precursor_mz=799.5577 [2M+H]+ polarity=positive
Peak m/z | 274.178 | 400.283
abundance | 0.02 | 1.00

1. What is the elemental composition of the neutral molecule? C21H33N7O
2. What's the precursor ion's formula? C42H67N14O2+
3. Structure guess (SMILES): CCn1cnnc1C1CCN(c2cc(NC3CCCOC3C(C)C)ncn2)CC1
4. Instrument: Bruker timsTOF Pro 2
5. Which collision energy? 20/40/60 eV combined
6. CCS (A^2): 283.8
